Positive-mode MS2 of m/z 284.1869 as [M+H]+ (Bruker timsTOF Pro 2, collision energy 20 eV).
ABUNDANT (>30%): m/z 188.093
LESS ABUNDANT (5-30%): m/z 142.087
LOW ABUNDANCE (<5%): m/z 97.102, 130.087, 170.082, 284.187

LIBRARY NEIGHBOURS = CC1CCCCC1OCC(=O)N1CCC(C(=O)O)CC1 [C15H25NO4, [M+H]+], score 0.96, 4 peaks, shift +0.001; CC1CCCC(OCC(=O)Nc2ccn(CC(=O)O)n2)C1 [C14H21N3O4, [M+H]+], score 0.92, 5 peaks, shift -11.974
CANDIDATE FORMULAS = C15H25NO4 (+4.5 ppm), C13H27F2NOS (+5.2 ppm), C16H26FNS (+9.3 ppm), C8H22FN7O3 (+9.9 ppm); 12 CHNOPSFCl formulas within 10 ppm
FORMULA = C15H25NO4
SMILES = CC1CCCC(OCC(=O)N2CCC(C(=O)O)CC2)C1
